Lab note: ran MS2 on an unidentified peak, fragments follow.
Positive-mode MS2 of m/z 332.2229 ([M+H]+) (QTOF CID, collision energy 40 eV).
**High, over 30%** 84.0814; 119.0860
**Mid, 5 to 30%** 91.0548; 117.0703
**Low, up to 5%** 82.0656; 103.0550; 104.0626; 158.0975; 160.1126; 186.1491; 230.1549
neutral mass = 331.2147
precursor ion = C20H30NO3+
fragments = 230.1549 C15H20NO+; 186.1491 C10H20NO2+; 160.1126 C11H14N+; 119.0860 C9H11+; 117.0703 C9H9+; 91.0548 C7H7+; 84.0814 C5H10N+
diagnostic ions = 91.0548 = benzyl/tropylium; 84.0814 = tetrahydropyridinium (piperidine type)
formula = C20H29NO3
rdbe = 7
groups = amide; benzene ring; piperidine
smiles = CCc1ccccc1CC(=O)N1CCC(OCC2CCOC2)CC1
